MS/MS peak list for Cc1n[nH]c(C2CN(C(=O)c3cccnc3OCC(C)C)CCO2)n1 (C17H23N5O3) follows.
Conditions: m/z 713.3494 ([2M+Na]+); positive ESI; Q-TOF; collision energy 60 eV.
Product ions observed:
m/z (Th)	191.0934	312.1066	368.1691
Height	3	18	100
Collision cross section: 249.5
